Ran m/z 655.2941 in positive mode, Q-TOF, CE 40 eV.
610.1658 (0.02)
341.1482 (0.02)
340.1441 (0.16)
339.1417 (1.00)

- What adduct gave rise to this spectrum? [2M+Na]+
- Neutral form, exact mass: 316.1511
- What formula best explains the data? C14H19F3N4O
